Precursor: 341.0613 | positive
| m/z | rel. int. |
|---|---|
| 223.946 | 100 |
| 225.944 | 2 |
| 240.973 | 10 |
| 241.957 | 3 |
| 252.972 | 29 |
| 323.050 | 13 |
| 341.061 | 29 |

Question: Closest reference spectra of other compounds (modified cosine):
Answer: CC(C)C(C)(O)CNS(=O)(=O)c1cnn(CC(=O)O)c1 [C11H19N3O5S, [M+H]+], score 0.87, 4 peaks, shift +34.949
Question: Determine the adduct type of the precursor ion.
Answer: [M+H]+
Question: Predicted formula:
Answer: C13H17BrN4O2
Question: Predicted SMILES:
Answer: CC(C)(C)C(O)CNC(=O)c1cnn2cc(Br)cnc12
Question: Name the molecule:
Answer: 6-bromo-N-(2-hydroxy-3,3-dimethylbutyl)pyrazolo[1,5-a]pyrimidine-3-carboxamide
Question: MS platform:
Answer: Bruker timsTOF Pro 2
Question: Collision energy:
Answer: 20 eV
Question: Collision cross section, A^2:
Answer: 170.6
